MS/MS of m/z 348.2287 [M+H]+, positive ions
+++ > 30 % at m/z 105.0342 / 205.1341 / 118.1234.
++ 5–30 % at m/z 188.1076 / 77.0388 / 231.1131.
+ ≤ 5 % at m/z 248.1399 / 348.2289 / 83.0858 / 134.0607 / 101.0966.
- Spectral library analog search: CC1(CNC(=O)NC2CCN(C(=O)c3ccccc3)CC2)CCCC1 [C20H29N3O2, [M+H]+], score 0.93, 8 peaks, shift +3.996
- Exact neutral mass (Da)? 347.2209
- Best-fit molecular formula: C19H29N3O3
- Diagnostic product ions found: 105.0342 = benzoyl; 77.0388 = phenyl
- Substructure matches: amide, alcohol, urea, benzene ring, piperidine
- Putative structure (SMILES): C(=O)(c1ccccc1)N1CCC(NC(=O)NC(C)(CO)C(C)C)CC1
- Instrument: Bruker timsTOF Pro 2
- Energy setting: stepped 20/40/60 eV
- CCS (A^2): 184.4
